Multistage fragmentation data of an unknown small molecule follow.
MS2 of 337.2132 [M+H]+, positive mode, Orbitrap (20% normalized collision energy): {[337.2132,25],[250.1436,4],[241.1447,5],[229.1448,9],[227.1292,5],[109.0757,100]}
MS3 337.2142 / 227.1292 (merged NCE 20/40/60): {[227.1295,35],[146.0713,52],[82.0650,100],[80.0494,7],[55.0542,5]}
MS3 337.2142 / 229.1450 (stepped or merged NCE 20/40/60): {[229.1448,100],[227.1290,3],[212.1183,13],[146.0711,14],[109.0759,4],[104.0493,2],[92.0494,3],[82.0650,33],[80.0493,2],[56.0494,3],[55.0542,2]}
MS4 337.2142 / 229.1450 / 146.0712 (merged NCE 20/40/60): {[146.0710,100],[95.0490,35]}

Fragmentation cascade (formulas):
C19H25N6+, minus C6H10N2 gives C13H15N4+
C19H25N6+, minus C6H8N2 gives C13H17N4+, minus C5H9N gives C8H8N3+
Molecular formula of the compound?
C19H24N6
Report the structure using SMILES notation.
Cc1c(CN2CCC(c3nncn3-c3ccccc3)CC2)cnn1C
